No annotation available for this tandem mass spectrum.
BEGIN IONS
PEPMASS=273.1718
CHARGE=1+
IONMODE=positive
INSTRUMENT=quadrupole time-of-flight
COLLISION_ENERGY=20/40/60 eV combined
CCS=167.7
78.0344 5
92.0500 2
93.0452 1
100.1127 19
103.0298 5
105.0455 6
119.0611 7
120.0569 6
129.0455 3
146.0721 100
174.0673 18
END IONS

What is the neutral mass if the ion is [M+H]+? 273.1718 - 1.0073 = 272.1645 Da.
Accurate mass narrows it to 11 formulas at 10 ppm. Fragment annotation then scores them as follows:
C12H21FN4O2 -1.2 ppm, 16%
C7H22ClFN8 +1.9 ppm, 22%
C15H20N4O +3.0 ppm, 97%
C8H17FN10 +8.7 ppm, 23%
Note: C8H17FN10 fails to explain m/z 174.0673, but C15H20N4O accounts for it as C9H8N3O+.
C15H20N4O was retained as the molecular formula: +3.0 ppm, RDBE 8, best fragment agreement.
Main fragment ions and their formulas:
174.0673 C9H8N3O+, loss of C6H13N
146.0721 C8H8N3+, loss of C7H13NO
120.0569 C6H6N3+, loss of C9H15NO
119.0611 C7H7N2+, loss of C8H14N2O
105.0455 C6H5N2+, loss of C9H16N2O
103.0298 C6H3N2+, loss of C9H18N2O
100.1127 C6H14N+, loss of C9H7N3O
78.0344 C5H4N+, loss of C10H17N3O
Fragment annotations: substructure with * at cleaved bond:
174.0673 *C(=O)C(C)Nc1ncccc1C#N
146.0721 *C(C)Nc1ncccc1C#N
120.0569 *Nc1ncccc1C#N
119.0611 *c1cccnc1NC(*)C
ID: CC(Nc1ncccc1C#N)C(=O)N1CCCCC1C  FORMULA: C15H20N4O
